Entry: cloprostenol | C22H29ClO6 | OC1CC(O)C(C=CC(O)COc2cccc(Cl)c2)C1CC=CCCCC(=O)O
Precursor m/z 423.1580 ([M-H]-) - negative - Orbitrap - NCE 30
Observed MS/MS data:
[126.9952,1.00] (C6H4ClO-); [233.1176,0.10] (C14H17O3-); [295.1539,0.07] (C16H23O5-); [189.1279,0.07] (C13H17O-); [259.1328,0.05] (C16H19O3-); [379.1312,0.05] (C20H24ClO5-); [215.1436,0.05] (C15H19O-); [251.1283,0.04] (C14H19O4-); [423.1566,0.03] (C22H28ClO6-); [217.1225,0.02] (C14H17O2-); [219.1009,0.02] (C13H15O3-)
